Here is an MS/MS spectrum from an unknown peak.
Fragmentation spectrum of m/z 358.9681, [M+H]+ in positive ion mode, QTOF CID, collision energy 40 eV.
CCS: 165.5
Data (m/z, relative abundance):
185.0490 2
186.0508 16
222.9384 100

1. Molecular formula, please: C10H10BrF3N2O2S
2. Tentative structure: O=S(=O)(NC1CNC1)c1ccc(Br)cc1C(F)(F)F
